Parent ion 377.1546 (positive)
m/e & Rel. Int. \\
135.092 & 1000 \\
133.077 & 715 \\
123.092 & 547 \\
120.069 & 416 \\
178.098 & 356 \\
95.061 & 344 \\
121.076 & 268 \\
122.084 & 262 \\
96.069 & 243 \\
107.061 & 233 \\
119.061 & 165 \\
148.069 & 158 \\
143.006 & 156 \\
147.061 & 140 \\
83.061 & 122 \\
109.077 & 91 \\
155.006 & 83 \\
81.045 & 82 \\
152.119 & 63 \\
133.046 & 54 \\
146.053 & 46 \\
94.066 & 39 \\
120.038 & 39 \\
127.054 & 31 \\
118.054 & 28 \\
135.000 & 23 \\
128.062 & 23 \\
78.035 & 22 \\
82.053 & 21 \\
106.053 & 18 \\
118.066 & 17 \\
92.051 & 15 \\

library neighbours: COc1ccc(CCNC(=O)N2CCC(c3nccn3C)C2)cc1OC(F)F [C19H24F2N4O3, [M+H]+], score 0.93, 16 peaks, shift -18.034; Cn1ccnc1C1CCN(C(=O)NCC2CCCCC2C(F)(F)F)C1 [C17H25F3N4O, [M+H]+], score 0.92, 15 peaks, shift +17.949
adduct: [M+H]+
neutral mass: 376.1466
formula: C19H22ClFN4O
fragments: 178.098 C9H12N3O+, 135.092 C8H11N2+, 133.077 C8H9N2+, 123.092 C7H11N2+, 120.069 C7H8N2+
name: N-{[1-(2-chloro-4-fluorophenyl)cyclopropyl]methyl}-3-(1-methyl-1H-imidazol-2-yl)pyrrolidine-1-carboxamide
smiles: C1CC1(CNC(=O)N1CCC(c2nccn2C)C1)c1ccc(F)cc1Cl
instrument: Bruker timsTOF Pro 2
collision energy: 60 eV
ccs: 178.3
